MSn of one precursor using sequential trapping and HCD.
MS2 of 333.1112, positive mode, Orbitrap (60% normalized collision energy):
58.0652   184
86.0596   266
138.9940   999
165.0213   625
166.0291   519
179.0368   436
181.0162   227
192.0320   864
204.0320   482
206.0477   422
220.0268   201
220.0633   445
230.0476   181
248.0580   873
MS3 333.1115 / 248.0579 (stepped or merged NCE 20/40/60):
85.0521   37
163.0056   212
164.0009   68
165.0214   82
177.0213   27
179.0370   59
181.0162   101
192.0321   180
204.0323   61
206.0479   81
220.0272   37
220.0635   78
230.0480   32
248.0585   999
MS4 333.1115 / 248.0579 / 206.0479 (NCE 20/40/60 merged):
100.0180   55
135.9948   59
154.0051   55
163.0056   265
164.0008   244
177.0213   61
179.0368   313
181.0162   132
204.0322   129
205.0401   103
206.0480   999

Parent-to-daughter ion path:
C16H18ClN4O2+, minus C4H7NO gives C12H11ClN3O+, minus C2H2O gives C10H9ClN3+
Question: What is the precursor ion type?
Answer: [M+H]+
Question: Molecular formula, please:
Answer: C16H17ClN4O2
Question: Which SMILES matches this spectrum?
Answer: O=C(NC1CC1)C1CN(c2cnc3cc(Cl)ccc3n2)CCO1
